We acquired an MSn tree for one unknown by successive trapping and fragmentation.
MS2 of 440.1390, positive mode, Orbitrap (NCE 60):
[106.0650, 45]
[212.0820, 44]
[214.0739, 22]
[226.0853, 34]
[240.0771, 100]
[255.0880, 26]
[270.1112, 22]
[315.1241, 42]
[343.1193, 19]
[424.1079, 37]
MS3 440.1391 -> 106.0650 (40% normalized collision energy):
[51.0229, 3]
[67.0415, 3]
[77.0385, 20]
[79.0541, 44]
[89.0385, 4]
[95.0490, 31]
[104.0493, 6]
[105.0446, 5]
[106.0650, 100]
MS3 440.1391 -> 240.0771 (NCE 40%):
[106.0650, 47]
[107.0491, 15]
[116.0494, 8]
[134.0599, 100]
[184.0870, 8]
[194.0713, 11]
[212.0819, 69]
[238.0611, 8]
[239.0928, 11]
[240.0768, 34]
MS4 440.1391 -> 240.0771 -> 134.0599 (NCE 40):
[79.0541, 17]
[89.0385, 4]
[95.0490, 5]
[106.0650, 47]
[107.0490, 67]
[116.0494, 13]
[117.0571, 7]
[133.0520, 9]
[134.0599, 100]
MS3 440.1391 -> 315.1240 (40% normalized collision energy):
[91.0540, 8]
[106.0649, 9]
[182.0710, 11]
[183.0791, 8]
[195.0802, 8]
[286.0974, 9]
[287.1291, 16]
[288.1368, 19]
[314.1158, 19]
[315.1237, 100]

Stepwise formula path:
C21H22N5O4S+ -(C14H14N4O4S)-> C7H8N+
C21H22N5O4S+ -(C8H12N2O2S)-> C13H10N3O2+
C21H22N5O4S+ -(C2H7NO3S)-> C19H15N4O+
{"adduct": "[M+H]+", "formula": "C21H21N5O4S", "name": "IRAK inhibitor 3", "smiles": "COc1ccc(-c2cnc3ccc(NCc4ccc(S(N)(=O)=O)cc4)nn23)cc1OC"}
